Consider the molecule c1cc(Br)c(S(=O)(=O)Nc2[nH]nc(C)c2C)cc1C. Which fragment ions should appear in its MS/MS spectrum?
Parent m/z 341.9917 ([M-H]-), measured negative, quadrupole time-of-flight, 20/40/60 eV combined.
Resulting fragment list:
**>30%** 78.920 [Br-], 232.928 [C7H6BrO2S-], 341.992 [C12H13BrN3O2S-]
**5-30%** 142.881
CCS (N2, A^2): 164.9
